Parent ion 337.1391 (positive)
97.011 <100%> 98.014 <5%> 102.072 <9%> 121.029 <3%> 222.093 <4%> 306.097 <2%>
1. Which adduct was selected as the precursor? [M+H]+
2. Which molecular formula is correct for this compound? C17H21FN2O2S
3. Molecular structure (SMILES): CN(CC1CC(F)CN1Cc1cccs1)C(=O)Cc1ccoc1
4. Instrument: Bruker timsTOF Pro 2
5. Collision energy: 40 eV
6. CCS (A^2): 173.4
